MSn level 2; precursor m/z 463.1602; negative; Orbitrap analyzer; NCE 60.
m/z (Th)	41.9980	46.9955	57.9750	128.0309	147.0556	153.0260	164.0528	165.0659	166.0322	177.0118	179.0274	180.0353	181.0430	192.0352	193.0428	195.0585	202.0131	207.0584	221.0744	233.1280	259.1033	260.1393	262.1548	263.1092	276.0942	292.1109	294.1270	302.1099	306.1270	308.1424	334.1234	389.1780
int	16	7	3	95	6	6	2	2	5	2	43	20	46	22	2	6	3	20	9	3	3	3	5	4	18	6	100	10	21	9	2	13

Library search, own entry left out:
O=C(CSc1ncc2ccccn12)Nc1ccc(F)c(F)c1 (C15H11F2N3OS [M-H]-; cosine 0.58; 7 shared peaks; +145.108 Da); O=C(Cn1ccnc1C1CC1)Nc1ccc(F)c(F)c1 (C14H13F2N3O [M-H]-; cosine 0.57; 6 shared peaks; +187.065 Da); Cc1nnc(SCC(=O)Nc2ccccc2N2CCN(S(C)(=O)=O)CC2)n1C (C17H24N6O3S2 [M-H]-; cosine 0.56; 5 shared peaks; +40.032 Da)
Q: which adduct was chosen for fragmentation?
[M-H]-
So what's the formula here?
C22H26F2N4O3S
Best-matching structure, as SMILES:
O=C(CSc1nc(=O)n(CCN2CCOCC2)c2c1CCCC2)Nc1ccc(F)c(F)c1
